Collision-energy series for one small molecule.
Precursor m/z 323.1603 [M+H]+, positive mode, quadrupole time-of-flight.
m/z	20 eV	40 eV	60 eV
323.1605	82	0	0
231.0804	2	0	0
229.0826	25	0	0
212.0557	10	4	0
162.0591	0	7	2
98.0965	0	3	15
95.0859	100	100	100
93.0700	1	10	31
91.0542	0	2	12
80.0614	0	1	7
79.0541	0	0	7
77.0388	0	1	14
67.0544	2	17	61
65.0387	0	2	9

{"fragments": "229.0826 C7H15F2N2O2S+; 212.0557 C7H12F2NO2S+; 98.0965 C6H12N+; 95.0859 C7H11+; 93.0700 C7H9+; 91.0542 C7H7+; 77.0388 C6H5+; 67.0544 C5H7+", "formula": "C14H24F2N2O2S", "smiles": "C1CC(CNC2CCC3CC2C3)CCN1S(=O)(=O)C(F)F"}
